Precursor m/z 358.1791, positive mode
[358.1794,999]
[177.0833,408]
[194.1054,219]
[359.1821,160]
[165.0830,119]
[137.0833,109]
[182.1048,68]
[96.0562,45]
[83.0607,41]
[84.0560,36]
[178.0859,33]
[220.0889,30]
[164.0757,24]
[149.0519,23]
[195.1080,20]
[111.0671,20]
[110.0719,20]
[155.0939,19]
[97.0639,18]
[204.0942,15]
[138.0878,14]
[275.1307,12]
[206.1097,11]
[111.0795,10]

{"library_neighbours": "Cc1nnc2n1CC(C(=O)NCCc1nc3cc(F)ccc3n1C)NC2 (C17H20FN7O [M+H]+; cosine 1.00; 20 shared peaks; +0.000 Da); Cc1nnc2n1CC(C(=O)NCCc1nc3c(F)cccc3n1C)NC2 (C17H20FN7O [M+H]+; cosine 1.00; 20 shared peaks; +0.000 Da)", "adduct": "[M+H]+", "neutral_mass": "357.1713", "formula": "C17H20FN7O", "precursor_ion": "C17H21FN7O+", "rdbe": "11", "smiles": "c1cc(F)cc2c1nc(CCNC(=O)C1Cn3c(C)nnc3CN1)n2C", "instrument": "Bruker timsTOF Pro 2", "collision_energy": "stepped 20/40/60 eV", "ccs": "175.8"}
